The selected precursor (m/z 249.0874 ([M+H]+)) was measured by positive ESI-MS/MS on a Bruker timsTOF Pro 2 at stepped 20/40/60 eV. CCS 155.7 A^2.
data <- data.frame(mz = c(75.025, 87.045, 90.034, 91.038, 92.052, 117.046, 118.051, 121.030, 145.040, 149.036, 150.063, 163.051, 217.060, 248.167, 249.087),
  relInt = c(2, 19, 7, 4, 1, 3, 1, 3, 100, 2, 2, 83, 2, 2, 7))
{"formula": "C12H12N2O4", "precursor_ion": "C12H13N2O4+", "fragments": "163.051 C8H7N2O2+; 145.040 C8H5N2O+; 121.030 C7H5O2+", "name": "4-[5-(2-methoxyethyl)-1,2,4-oxadiazol-3-yl]benzoic acid", "smiles": "COCCc1nc(-c2ccc(C(=O)O)cc2)no1"}
